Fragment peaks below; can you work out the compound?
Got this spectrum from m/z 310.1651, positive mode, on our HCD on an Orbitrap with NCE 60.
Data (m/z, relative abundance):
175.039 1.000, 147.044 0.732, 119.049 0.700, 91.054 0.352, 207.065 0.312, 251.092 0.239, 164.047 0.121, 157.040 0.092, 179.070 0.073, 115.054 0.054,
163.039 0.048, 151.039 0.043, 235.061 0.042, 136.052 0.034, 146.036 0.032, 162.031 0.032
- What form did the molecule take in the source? [M]+
- Formula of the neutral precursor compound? C16H24NO5+
- Give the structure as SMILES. c1c(C=CC(=O)OCC[N+](C)(C)C)cc(OC)c(O)c1OC
- Substance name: sinapine iodide
